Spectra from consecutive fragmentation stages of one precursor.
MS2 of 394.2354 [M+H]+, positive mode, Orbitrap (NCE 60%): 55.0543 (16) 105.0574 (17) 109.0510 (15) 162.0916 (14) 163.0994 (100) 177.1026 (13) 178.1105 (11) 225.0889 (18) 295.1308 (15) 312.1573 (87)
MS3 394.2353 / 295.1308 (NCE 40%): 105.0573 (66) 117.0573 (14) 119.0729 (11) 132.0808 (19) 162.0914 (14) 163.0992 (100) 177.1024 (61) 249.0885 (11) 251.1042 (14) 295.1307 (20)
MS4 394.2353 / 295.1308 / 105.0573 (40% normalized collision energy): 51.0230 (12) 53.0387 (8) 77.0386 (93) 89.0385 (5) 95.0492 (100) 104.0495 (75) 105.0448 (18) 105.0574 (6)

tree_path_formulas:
C21H28N7O+, minus C6H13N gives C15H15N6O+, minus C8H8N5O gives C7H7N+
{"formula": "C21H27N7O", "name": "Reversine", "smiles": "c1cc(N2CCOCC2)ccc1Nc1nc(NC2CCCCC2)c2[nH]cnc2n1"}
